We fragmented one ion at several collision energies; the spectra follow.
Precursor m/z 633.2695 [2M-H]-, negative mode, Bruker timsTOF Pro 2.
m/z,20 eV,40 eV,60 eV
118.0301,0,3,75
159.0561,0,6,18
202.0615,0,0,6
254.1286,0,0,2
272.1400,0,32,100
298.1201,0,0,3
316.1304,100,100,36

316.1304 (C16H18N3O4-) rules the low-energy spectrum, and 272.1400 (C15H18N3O2-) rules the high-energy one.
fragments: 316.1304 C16H18N3O4-, 272.1400 C15H18N3O2-, 159.0561 C9H7N2O-
formula: C16H19N3O4
smiles: CCC(C)C(NC(=O)c1cc(-c2ccccc2O)[nH]n1)C(=O)O
